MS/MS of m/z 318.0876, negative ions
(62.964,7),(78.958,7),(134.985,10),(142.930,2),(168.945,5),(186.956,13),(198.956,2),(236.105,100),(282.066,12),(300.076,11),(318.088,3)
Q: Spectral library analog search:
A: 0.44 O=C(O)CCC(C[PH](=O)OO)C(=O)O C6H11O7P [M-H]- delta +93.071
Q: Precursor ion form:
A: [M-H]-
Q: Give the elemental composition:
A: C9H23NO7P2
Q: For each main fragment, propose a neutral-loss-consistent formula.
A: 300.076 C9H20NO6P2-, 282.066 C9H18NO5P2-, 236.105 C9H19NO4P-, 186.956 C2H5O6P2-, 134.985 C3H4O4P-
Q: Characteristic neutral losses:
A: H2O (water) to 300.076, H4O2 (two waters) to 282.066
Q: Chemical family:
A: Organic acids and derivatives > Organic phosphonic acids and derivatives > Bisphosphonates
Q: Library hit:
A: Ibandronic Acid
Q: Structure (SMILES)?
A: CCCCCN(C)CCC(O)(P(=O)(O)O)P(=O)(O)O
Q: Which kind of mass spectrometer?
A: Orbitrap ID-X
Q: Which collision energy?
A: 30% (normalized)
